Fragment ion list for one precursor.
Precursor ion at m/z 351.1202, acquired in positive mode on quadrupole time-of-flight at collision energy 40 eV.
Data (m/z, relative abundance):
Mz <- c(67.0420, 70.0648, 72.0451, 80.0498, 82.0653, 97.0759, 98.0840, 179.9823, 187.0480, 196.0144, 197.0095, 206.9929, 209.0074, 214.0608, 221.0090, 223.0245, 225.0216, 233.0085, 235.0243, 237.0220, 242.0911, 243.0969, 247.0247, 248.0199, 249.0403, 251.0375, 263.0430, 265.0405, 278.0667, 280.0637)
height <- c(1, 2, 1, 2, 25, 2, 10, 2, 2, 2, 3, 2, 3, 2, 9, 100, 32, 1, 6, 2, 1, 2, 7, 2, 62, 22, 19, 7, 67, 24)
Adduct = [M+H]+
Formula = C14H18ClF3N4O
Groups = amide, tertiary amine, aniline nitrogen, pyridine, piperazine, trifluoromethyl, aryl chloride
Smiles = CCNC(=O)CN1CCN(c2ncc(C(F)(F)F)cc2Cl)CC1
Name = 2-{4-[3-chloro-5-(trifluoromethyl)pyridin-2-yl]piperazin-1-yl}-N-ethylacetamide
